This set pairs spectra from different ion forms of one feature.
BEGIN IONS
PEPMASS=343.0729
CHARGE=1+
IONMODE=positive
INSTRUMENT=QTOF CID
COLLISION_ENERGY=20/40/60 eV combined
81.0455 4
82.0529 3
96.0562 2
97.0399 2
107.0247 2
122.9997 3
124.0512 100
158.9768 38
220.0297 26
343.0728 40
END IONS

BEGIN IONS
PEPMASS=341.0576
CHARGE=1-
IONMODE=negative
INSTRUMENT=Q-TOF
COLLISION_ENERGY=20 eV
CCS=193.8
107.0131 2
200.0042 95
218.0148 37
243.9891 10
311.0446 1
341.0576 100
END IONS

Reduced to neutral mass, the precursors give 342.0656 from 343.0729 as [M+H]+; 342.0649 from 341.0576 as [M-H]-.
Question: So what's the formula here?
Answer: C14H16Cl2N4O2
Question: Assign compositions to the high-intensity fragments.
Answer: from the [M+H]+ precursor, 220.0297 C9H12Cl2NO+; 158.9768 C7H5Cl2+; 124.0512 C5H6N3O+; 122.9997 C7H4Cl+; 81.0455 C4H5N2+
Question: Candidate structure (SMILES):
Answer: c1(NC(=O)N(CCO)Cc2ccc(Cl)c(Cl)c2)cnn(C)c1
